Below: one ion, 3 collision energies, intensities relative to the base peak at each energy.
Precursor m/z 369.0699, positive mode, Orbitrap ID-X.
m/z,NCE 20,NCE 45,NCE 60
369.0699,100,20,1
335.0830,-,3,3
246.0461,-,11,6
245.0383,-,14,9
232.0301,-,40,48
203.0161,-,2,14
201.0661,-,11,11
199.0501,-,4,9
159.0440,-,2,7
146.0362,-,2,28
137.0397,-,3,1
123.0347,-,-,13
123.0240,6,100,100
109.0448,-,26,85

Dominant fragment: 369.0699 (C19H14FN2O3S+) at low energy, 123.0240 (C7H4FO+) at high energy.
1. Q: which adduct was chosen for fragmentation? [M+H]+
2. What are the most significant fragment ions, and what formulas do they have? 246.0461 C12H10N2O2S+; 245.0383 C12H9N2O2S+; 232.0301 C11H8N2O2S+; 201.0661 C11H9N2O2+; 123.0240 C7H4FO+; 109.0448 C7H6F+
3. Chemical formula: C19H13FN2O3S
4. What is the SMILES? O=C(CSc1ccc(-c2ccc3c(c2)OCO3)nn1)c1ccc(F)cc1
